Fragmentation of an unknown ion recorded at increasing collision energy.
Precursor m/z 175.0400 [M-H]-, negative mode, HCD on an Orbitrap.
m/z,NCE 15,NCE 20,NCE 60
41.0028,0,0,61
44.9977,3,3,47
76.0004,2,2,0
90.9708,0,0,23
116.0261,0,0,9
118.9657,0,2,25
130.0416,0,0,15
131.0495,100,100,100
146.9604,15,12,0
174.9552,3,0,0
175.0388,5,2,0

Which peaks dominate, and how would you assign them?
130.0416 C9H6O-; 44.9977 CHO2-
Which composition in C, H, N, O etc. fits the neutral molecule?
C10H8O3
Please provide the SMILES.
Cc1cccc2cc(C(=O)O)oc12
